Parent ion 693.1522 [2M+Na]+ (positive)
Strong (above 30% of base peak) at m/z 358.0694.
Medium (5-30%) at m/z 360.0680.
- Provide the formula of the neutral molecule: C14H16F3NO3S
- Instrument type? Bruker timsTOF Pro 2
- CE: 20 eV
- CCS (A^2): 254.2
